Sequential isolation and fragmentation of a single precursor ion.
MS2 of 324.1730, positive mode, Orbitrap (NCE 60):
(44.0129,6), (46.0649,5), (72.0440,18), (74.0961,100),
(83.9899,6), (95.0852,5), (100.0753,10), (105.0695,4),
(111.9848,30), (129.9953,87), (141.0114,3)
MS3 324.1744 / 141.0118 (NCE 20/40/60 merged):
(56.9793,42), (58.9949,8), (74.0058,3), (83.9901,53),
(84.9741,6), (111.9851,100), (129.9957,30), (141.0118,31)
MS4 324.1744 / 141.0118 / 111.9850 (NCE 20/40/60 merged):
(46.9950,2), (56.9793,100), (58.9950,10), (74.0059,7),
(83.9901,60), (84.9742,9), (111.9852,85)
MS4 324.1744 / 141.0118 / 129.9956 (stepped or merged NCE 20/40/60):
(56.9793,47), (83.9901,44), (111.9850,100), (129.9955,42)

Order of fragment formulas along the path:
C16H26N3O2S+, minus C11H21NO gives C5H5N2OS+, minus CH3N gives C4H2NOS+
Which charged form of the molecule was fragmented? [M+H]+
Which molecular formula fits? C16H25N3O2S
SMILES: O=C(CCC1CCN(C(=O)c2ccsn2)CC1)N(CC)CC
